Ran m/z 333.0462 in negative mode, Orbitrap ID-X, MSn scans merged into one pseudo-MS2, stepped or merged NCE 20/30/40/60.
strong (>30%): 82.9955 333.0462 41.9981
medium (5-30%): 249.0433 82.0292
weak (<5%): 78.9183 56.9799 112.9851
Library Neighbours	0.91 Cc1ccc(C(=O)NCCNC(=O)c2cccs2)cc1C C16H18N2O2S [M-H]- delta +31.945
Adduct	[M-H]-
Formula	C16H15ClN2O2S
Fragments	249.0433 C12H10ClN2O2-; 82.9955 C4H3S-; 82.0292 C4H4NO-; 41.9981 CNO-
Smiles	O=C(NCC1CC(=O)N(c2ccc(Cl)cc2)C1)c1cccs1
